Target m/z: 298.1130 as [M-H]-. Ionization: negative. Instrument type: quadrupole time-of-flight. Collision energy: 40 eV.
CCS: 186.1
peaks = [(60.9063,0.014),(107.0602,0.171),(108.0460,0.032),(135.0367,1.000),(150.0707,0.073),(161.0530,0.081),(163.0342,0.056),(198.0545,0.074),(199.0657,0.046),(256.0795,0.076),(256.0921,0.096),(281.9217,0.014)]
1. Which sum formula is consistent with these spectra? C15H14FN5O
2. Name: 2-[3-(2-amino-6-hydroxypyrimidin-4-yl)pyrrolidin-1-yl]-6-fluorobenzonitrile
3. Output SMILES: N#Cc1c(F)cccc1N1CCC(c2cc(O)nc(N)n2)C1
